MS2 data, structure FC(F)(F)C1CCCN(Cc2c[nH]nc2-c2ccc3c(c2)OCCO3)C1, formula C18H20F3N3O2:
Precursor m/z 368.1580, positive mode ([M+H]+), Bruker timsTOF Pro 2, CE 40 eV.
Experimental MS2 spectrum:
- Major (> 30 %): 215.082
- Moderate (5–30 %): 159.056; 188.071
- Minor (≤ 5 %): 187.051; 198.056
